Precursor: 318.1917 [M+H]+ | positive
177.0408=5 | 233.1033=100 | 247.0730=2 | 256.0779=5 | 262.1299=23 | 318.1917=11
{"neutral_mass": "317.1852", "formula": "C16H23N5O2", "groups": "amide, pyrazole, pyrimidine", "smiles": "CC(C)(C)n1ncc2c(=O)n(CC(=O)NC3CCCC3)cnc21", "instrument": "Orbitrap ID-X", "collision_energy": "NCE 15%"}
